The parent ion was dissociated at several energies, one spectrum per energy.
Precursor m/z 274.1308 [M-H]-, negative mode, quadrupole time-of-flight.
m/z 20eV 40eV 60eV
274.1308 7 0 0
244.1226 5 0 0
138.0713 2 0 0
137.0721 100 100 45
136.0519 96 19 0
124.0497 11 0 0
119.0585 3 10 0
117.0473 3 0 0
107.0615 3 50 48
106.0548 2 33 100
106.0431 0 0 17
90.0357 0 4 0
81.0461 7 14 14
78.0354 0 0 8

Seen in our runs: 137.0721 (C7H9N2O-) tops the low-energy scan, 106.0548 (C6H6N2-) tops the high-energy scan.
MS2 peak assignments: 137.0721 C7H9N2O-; 136.0519 C6H6N3O-; 107.0615 C6H7N2-; 106.0548 C6H6N2-; 81.0461 C4H5N2-
What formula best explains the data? C13H17N5O2
Compound: 5-methyl-N-{[(2S,3R)-2-(1H-pyrazol-4-yl)oxolan-3-yl]methyl}-1H-pyrazole-4-carboxamide
Q: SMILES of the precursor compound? Cc1[nH]ncc1C(=O)NCC1CCOC1c1cn[nH]c1
